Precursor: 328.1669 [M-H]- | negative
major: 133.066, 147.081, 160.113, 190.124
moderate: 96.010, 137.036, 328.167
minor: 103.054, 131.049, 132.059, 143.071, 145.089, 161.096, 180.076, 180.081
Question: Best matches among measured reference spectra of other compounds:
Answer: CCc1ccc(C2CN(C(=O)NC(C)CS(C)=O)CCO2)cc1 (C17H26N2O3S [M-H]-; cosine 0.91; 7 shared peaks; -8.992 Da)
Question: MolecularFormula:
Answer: C18H23N3O3
Question: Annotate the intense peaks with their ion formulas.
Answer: 190.124 C12H16NO-; 160.113 C11H14N-; 147.081 C10H11O-; 133.066 C9H9O-; 96.010 C4H2NO2-
Question: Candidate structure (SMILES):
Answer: C1COC(c2ccc(CC)cc2)CN1C(=O)NCc1cc(C)no1
Question: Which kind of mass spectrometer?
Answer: Bruker timsTOF Pro 2
Question: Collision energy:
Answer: stepped 20/40/60 eV
Question: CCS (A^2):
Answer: 190.3
